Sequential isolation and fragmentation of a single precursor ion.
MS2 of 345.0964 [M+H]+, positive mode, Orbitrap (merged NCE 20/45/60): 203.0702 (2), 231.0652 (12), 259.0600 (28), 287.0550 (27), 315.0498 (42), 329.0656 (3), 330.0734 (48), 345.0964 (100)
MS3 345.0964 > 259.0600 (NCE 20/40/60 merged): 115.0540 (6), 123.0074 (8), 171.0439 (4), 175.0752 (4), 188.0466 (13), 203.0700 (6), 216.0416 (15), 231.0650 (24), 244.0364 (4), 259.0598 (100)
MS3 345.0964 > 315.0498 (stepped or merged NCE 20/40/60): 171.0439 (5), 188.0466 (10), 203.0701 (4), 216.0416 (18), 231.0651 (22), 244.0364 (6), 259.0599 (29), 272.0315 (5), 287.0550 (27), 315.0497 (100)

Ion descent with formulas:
C18H17O7+ -(C2H6)-> C16H11O7+
{"formula": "C18H16O7", "class": "Phenylpropanoids and polyketides / Flavonoids", "name": "Ayanin", "smiles": "c12cc(OC)cc(O)c1c(=O)c(OC)c(-c1ccc(OC)c(O)c1)o2"}
